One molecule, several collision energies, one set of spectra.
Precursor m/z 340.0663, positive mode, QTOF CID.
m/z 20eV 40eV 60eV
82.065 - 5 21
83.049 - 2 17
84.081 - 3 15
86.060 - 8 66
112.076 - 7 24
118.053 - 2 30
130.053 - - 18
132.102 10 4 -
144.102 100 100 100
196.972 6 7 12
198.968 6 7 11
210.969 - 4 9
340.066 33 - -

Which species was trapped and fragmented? [M+H]+. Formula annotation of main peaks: 196.972 C7H6BrN2+, 144.102 C7H14NO2+, 132.102 C6H14NO2+, 130.053 C8H6N2+, 118.053 C7H6N2+, 112.076 C6H10NO+, 86.060 C4H8NO+, 84.081 C5H10N+. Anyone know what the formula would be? C14H18BrN3O2. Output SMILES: COC1CC(CO)N(Cc2nc3cc(Br)ccc3[nH]2)C1.
